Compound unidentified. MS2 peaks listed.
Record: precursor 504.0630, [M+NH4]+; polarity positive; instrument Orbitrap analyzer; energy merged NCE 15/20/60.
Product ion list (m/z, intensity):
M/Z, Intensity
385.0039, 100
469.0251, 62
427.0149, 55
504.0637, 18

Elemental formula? C24H16Cl2O7. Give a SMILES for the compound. CC(=O)Oc1cc2c(cc1Cl)C(c1ccccc1C(=O)O)c1cc(Cl)c(OC(C)=O)cc1O2.
